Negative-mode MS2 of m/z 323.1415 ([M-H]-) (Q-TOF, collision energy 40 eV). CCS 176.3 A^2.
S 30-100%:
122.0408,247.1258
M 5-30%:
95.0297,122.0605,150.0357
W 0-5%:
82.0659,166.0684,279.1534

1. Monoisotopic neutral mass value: 324.1485
2. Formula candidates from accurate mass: C16H21FN2O4 (+0.7 ppm), C13H26Cl2N4O (+1.3 ppm), C11H24N4O5S (+6.3 ppm), C14H21ClN6O (+6.9 ppm), C14H20F4N2O2 (+8.3 ppm); 41 CHNOPSFCl formulas within 10 ppm
3. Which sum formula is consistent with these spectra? C16H21FN2O4
4. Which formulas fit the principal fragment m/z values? 247.1258 C14H16FN2O-; 150.0357 C8H5FNO-; 122.0408 C7H5FN-
5. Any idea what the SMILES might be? COCC1(C(=O)O)CCCN1CC(=O)NCc1ccc(F)cc1
